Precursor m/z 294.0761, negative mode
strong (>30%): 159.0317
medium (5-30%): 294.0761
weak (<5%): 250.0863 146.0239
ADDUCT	[M-H]-
FORMULA	C17H13NO4
NAME	N-Phthaloyl-L-phenylalanine
SMILES	O=C(O)C(Cc1ccccc1)N1C(=O)c2ccccc2C1=O
INSTRUMENT	Orbitrap ID-X
COLLISION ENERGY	NCE 15
